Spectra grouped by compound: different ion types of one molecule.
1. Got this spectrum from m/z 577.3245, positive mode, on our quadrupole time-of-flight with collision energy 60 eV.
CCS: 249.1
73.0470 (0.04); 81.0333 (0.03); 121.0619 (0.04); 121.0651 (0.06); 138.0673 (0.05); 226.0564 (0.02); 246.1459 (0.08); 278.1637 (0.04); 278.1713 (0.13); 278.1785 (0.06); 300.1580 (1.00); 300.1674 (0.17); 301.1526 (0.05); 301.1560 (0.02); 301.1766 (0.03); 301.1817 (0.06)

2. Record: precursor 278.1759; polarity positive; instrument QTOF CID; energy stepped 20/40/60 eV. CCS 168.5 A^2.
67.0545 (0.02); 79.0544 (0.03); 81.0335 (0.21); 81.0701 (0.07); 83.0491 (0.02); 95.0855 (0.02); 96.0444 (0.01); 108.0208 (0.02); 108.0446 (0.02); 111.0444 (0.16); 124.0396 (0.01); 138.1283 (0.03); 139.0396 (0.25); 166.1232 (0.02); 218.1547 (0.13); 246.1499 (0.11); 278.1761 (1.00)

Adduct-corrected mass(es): 277.1676 from 577.3245 as [2M+Na]+, 277.1686 from 278.1759 as [M+H]+.
What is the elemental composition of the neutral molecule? C16H23NO3. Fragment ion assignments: from the [M+H]+ precursor, 246.1499 C15H20NO2+, 218.1547 C14H20NO+, 139.0396 C7H7O3+, 111.0444 C6H7O2+, 81.0335 C5H5O+. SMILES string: COCc1ccc(C(=O)N2CCC3(CCCCC3)C2)o1.
